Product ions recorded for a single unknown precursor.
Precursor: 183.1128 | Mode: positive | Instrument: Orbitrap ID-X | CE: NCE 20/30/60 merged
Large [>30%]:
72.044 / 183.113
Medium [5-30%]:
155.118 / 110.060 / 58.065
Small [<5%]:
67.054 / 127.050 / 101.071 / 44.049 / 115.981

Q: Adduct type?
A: [M+H-H2O]+
Q: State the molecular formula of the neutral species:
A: C9H16N2O3
Q: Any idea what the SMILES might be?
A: C1CCC(C(=O)O)CN1C(=O)N(C)C
